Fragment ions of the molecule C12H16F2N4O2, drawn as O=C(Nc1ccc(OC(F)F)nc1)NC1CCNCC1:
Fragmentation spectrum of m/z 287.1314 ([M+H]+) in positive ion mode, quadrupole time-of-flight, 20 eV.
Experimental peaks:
84.0811 <49> (C5H10N+)
101.1078 <100> (C5H13N2+)
127.0875 <6> (C6H11N2O+)
167.0257 <2> (C7H4FN2O2+)
187.0323 <57> (C7H5F2N2O2+)
287.1326 <97> (C12H17F2N4O2+)
Collision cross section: 171.0
